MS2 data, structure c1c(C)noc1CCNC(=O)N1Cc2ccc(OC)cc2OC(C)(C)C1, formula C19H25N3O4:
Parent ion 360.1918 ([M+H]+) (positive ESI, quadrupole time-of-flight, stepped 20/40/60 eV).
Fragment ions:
[72.082, 11] <C4H10N+>; [84.081, 8] <C5H10N+>; [109.066, 5] <C7H9O+>; [110.061, 13] <C6H8NO+>; [137.061, 51] <C8H9O2+>; [208.134, 4] <C12H18NO2+>; [224.140, 100] <C11H18N3O2+>; [360.192, 5] <C19H26N3O4+>
Ion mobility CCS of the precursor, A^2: 181.8
